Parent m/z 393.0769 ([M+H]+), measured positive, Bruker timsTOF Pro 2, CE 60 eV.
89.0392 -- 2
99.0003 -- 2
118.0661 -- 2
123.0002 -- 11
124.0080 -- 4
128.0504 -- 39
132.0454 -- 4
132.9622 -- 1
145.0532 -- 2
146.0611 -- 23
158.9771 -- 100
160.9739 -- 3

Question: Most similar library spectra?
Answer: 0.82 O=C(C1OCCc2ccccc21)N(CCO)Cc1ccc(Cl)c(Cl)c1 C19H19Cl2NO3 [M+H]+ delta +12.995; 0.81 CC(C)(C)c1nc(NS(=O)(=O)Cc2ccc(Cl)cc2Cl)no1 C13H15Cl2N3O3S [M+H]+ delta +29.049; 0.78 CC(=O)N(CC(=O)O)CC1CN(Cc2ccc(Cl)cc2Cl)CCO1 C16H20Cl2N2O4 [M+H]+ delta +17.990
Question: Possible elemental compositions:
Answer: C12H17ClF4N4O2S (-0.2 ppm), C19H18Cl2N2O3 (+0.4 ppm), C14H24Cl2FO5P (-6.7 ppm), C23H11F3O3 (+9.2 ppm); 213 CHNOPSFCl formulas within 10 ppm
Question: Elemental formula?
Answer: C19H18Cl2N2O3
Question: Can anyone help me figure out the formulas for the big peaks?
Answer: 158.9771 C7H5Cl2+; 146.0611 C9H8NO+; 128.0504 C9H6N+
Question: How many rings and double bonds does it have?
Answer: 11
Question: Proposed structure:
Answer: c12ccccc1C(CC(=O)N(CCO)Cc1ccc(Cl)c(Cl)c1)C(=O)N2
